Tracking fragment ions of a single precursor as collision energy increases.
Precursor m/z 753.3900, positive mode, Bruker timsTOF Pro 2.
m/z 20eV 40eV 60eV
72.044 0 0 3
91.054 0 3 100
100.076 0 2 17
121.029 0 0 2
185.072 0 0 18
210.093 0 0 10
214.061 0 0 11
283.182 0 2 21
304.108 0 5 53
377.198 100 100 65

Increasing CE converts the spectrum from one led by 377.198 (C22H25N4O2+) to one led by 91.054 (C7H7+).
Adduct	[2M+H]+
Fragments	377.198 C22H25N4O2+; 304.108 C18H14N3O2+; 214.061 C11H8N3O2+; 185.072 C11H9N2O+; 100.076 C5H10NO+; 91.054 C7H7+
Formula	C22H24N4O2
Name	1-benzyl-N-[4-(diethylcarbamoyl)phenyl]-1H-pyrazole-4-carboxamide
Smiles	CCN(CC)C(=O)c1ccc(NC(=O)c2cnn(Cc3ccccc3)c2)cc1
